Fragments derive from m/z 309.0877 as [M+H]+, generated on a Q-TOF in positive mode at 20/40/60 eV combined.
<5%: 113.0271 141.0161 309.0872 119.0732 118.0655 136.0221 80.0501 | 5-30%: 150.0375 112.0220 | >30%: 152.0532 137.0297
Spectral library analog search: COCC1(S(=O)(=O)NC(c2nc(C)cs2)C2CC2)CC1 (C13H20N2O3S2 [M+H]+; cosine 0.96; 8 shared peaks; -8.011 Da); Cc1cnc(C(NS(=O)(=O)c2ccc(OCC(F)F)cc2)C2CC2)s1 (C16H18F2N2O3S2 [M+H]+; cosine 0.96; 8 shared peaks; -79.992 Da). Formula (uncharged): C15H14F2N2OS. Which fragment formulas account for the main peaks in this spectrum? 152.0532 C8H10NS+, 150.0375 C8H8NS+, 137.0297 C7H7NS+. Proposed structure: Cc1csc(C(NC(=O)c2cccc(F)c2F)C2CC2)n1. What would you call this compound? N-[cyclopropyl(4-methyl-1,3-thiazol-2-yl)methyl]-2,3-difluorobenzamide.
